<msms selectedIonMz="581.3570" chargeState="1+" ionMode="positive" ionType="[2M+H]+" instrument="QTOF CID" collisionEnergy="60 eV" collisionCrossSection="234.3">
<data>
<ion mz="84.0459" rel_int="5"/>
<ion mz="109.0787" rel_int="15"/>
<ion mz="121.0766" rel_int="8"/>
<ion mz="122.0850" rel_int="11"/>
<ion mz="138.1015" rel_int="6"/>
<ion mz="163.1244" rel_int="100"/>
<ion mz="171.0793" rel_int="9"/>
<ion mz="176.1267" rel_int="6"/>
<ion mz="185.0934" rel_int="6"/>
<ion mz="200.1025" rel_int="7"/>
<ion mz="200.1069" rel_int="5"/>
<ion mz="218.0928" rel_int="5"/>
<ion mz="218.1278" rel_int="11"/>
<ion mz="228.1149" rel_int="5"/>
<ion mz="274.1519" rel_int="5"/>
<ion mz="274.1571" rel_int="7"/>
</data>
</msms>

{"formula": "C15H22N4O2", "groups": "amide; alcohol; secondary amine; imidazole", "smiles": "CC1(C)CN(C(=O)C2(O)CNC2)C1c1nccn1C1CC1"}
